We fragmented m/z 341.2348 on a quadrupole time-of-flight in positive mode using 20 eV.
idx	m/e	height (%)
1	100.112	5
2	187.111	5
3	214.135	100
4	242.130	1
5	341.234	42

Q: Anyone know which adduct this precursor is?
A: [M+H]+
Q: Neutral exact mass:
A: 340.2263
Q: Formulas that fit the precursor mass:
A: C18H33N2O2P (-1.3 ppm), C20H28N4O (+3.6 ppm), C17H34F2O2S (+8.1 ppm); 19 CHNOPSFCl formulas within 10 ppm
Q: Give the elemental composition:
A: C20H28N4O
Q: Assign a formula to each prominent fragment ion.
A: 214.135 C13H16N3+; 100.112 C6H14N+
Q: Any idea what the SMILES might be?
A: n1c(C)c(NC(C)C(=O)N2CCCCCC2)c(C)n1-c1ccccc1
